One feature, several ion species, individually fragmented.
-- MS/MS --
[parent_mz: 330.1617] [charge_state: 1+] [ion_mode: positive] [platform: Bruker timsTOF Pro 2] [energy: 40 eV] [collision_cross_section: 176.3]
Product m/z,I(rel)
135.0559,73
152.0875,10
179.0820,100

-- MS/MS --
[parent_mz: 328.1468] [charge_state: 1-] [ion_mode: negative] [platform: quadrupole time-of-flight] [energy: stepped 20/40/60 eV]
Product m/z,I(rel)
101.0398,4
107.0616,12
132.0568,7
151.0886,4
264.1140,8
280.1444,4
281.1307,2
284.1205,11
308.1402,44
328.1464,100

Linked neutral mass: 329.1544 from 330.1617 as [M+H]+; 329.1541 from 328.1468 as [M-H]-
Neutral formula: C18H20FN3O2. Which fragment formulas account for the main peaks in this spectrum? from the [M+H]+ precursor, 179.0820 C9H11N2O2+, 152.0875 C9H11FN+. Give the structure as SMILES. CC1Cc2c(C(=O)N3CCc4cccc(F)c4C3)n[nH]c2C(C)O1.
